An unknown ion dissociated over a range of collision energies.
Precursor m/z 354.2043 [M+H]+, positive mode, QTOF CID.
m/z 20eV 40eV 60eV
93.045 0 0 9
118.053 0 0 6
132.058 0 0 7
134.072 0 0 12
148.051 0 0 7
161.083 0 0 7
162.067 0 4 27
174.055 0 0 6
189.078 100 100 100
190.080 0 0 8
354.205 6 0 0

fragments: 189.078 C9H9N4O+, 162.067 C8H8N3O+, 134.072 C7H8N3+
formula: C18H23N7O
smiles: Cc1nn(C)c(-n2cccn2)c1C(=O)N1CCC(c2ccnn2C)CC1
